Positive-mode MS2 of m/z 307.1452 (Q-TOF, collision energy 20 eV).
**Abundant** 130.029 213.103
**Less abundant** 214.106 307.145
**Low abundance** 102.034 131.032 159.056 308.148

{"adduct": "[M+H]+", "candidate_formulas": "C19H18N2O2 (+3.6 ppm), C13H20F2N2O4 (-3.9 ppm), C16H22ClF3 (+5.6 ppm), C16H19F5 (-9.0 ppm), C24H18 (-9.6 ppm); 33 CHNOPSFCl formulas within 10 ppm", "formula": "C19H18N2O2", "fragments": "213.103 C13H13N2O+, 159.056 C9H7N2O+, 130.029 C8H4NO+", "groups": "amide; nitrile; benzene ring; piperidine", "smiles": "N#Cc1ccc(C(=O)N2CCC(Oc3ccccc3)CC2)cc1"}
